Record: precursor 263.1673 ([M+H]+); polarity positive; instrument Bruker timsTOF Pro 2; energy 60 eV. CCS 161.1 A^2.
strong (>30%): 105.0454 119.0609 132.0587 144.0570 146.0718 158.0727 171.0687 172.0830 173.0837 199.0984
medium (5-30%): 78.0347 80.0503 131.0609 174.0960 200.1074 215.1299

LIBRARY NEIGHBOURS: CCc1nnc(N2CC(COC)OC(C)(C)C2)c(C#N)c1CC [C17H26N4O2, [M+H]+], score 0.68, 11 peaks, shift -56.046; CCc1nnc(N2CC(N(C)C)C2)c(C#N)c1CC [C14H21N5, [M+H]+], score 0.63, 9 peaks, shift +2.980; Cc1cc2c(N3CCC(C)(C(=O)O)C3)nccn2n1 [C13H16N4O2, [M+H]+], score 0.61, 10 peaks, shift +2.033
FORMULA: C14H19FN4
GROUPS: nitrile; piperidine
SMILES: CCc1nnc(N2CCCC(F)C2)c(C#N)c1CC
NAME: 5,6-diethyl-3-(3-fluoropiperidin-1-yl)pyridazine-4-carbonitrile
